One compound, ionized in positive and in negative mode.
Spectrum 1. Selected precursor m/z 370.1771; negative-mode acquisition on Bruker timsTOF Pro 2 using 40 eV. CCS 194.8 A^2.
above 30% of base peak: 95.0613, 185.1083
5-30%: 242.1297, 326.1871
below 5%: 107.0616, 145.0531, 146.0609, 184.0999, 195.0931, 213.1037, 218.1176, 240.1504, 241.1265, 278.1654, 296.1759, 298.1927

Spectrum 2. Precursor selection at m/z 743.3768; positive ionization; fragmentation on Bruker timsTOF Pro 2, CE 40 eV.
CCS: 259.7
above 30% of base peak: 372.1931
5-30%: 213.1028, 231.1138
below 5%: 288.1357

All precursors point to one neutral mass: 371.1844 from 370.1771 as [M-H]-; 371.1848 from 743.3768 as [2M+H]+.
1. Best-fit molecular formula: C20H25N3O4
2. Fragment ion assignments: from the [2M+H]+ precursor, 372.1931 C20H26N3O4+; 213.1028 C13H13N2O+
3. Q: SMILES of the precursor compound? O=C(c1cccc(Cn2nc(C)cc2C)c1)N(CC(=O)O)C1CCOCC1
